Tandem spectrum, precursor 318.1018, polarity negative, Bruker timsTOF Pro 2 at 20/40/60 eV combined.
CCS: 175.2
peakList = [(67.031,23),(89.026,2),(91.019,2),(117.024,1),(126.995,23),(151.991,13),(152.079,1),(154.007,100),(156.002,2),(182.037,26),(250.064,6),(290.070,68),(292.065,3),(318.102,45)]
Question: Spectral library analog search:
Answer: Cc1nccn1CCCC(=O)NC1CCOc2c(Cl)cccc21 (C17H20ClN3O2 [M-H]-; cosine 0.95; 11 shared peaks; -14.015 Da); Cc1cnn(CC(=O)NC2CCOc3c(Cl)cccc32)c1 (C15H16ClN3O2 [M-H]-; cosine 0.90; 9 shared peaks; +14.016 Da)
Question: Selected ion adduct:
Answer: [M-H]-
Question: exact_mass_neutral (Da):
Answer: 319.1088
Question: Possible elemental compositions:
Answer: C16H18ClN3O2 (+1.0 ppm), C12H11F2N9 (-4.6 ppm), C11H18ClF4N3O (+5.1 ppm), C11H18FN5O3S (-7.4 ppm), C9H17N7O4S (+8.8 ppm); 55 CHNOPSFCl formulas within 10 ppm
Question: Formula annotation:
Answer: C16H18ClN3O2
Question: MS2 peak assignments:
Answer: 290.070 C14H13ClN3O2-, 250.064 C13H13ClNO2-, 154.007 C7H5ClNO-, 151.991 C7H3ClNO-, 126.995 C6H4ClO-, 67.031 C3H3N2-
Question: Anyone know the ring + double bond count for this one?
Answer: 9
Question: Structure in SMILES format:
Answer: O=C(CCCn1cccn1)NC1CCOc2c(Cl)cccc21
